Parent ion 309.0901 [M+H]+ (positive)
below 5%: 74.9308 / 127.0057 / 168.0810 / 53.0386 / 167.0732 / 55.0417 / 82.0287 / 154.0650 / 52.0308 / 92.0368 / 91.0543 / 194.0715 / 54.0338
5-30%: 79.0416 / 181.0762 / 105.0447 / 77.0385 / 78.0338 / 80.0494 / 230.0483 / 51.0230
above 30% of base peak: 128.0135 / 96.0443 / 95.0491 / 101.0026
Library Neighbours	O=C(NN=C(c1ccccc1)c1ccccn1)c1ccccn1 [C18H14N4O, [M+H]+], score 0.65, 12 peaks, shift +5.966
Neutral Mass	308.0829
Formula	C17H13ClN4
Name	JIB 04
Smiles	Clc1ccc(NN=C(c2ccccc2)c2ccccn2)nc1
Instrument	Orbitrap ID-X
Collision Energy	NCE 60
